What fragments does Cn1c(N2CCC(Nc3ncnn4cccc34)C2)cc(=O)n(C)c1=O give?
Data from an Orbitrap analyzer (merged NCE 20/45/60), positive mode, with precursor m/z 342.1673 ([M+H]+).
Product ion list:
342.167,0.74 C16H20N7O2+;230.104,0.12;208.108,0.16 C10H14N3O2+;187.098,0.55 C10H11N4+;159.066,1.00 C8H7N4+;151.087,0.11;132.056,0.20 C7H6N3+;94.065,0.11
